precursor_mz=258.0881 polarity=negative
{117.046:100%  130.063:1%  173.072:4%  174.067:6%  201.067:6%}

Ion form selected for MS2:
[M-H]-
Which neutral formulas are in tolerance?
C13H13N3O3 (-1.2 ppm), C9H17F3NO2P (+1.8 ppm), C13H16ClF2N (+5.6 ppm); 19 CHNOPSFCl formulas within 10 ppm
Which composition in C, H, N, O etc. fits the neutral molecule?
C13H13N3O3
Proposed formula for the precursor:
C13H12N3O3-
Q: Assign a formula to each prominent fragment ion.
174.067 C9H8N3O-; 117.046 C7H5N2-
Output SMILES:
Cc1nnc(-c2cccc(NC(=O)C3(O)CC3)c2)o1
MS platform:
Bruker timsTOF Pro 2
Collision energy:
40 eV
CCS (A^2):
164.4
